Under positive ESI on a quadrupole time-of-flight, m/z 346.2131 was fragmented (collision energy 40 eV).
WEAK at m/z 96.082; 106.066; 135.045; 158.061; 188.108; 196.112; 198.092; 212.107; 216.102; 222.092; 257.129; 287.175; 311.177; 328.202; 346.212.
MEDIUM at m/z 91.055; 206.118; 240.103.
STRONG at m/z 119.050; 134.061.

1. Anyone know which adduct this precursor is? [M+H]+
2. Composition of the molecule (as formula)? C19H27N3O3
3. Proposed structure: NC(=O)CC1(O)CCCN(C(=O)c2cccc(CN3CCCC3)c2)C1
4. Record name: 2-(3-hydroxy-1-{3-[(pyrrolidin-1-yl)methyl]benzoyl}piperidin-3-yl)acetamide
